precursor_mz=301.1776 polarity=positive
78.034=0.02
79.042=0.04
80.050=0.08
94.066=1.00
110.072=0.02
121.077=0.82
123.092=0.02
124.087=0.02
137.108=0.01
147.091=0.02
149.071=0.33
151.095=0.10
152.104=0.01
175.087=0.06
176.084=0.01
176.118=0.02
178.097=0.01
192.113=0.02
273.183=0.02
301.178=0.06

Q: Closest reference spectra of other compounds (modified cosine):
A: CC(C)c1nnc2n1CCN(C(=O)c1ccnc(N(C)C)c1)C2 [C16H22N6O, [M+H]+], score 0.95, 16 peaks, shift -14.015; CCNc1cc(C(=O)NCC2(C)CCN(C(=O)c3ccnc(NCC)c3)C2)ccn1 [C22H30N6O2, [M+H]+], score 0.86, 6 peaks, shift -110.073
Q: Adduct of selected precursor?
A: [M+H]+
Q: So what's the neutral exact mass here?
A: 300.1699
Q: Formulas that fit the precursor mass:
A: C15H20N6O (+1.5 ppm), C20H22F2 (+4.6 ppm), C17H26F2S (-6.7 ppm), C12H26F2N2O2S (+6.7 ppm), C11H26ClFN4O2 (-8.4 ppm); 22 CHNOPSFCl formulas within 10 ppm
Q: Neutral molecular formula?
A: C15H20N6O
Q: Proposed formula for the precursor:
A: C15H21N6O+
Q: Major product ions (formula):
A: 149.071 C8H9N2O+, 121.077 C7H9N2+, 80.050 C5H6N+
Q: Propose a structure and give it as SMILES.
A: CCc1nnc2n1CCN(C(=O)c1ccnc(N(C)C)c1)C2
Q: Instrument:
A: Bruker timsTOF Pro 2
Q: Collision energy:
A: 40 eV
Q: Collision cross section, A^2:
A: 178.5
